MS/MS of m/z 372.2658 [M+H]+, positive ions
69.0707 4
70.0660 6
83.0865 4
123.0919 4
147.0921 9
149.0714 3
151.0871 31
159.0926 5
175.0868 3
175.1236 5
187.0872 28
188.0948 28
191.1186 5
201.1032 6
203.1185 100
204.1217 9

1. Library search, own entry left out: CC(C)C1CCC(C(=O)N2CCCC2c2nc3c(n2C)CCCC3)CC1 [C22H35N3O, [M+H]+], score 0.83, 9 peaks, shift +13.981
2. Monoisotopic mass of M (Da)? 371.2573
3. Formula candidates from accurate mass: C12H34FN9OS (-1.6 ppm), C21H38ClNO2 (-1.6 ppm), C22H33N3O2 (+3.4 ppm), C17H34ClN7 (+5.7 ppm), C14H32F3N7O (-9.5 ppm); 22 CHNOPSFCl formulas within 10 ppm
4. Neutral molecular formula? C22H33N3O2
5. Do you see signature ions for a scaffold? 70.0660 = pyrrolinium (proline/pyrrolidine immonium)
6. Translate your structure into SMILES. O=C(c1ccc(CN2CCN(CC3CCOCC3)CC2)cc1)N1CCCC1
7. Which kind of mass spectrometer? Bruker timsTOF Pro 2
8. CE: 60 eV
9. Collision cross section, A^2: 201.2
